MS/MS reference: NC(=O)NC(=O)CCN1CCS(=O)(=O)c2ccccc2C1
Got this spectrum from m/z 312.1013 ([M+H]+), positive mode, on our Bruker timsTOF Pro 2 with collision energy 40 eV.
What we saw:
intense [> 30 %]	210.059 [C10H12NO2S+]
moderate [5–30 %]	105.072,118.064 [C8H8N+],131.073 [C9H9N+],132.080 [C9H10N+],133.084,139.024,144.081 [C10H10N+],146.097 [C10H12N+],147.103
faint [≤ 5 %]	91.054 [C7H7+],251.045
Ion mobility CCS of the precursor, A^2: 229.8
